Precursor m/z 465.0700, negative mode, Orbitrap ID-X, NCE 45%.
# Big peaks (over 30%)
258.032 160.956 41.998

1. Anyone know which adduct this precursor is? [M-H]-
2. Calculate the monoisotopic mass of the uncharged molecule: 466.0769
3. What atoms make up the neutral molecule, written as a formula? C22H18N4O4S2
4. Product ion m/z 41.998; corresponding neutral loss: C21H17N3O3S2
5. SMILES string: c1(-c2ccccc2)nc(-c2nc(-c3ccccc3)c(NC(=O)OC)s2)sc1NC(=O)OC
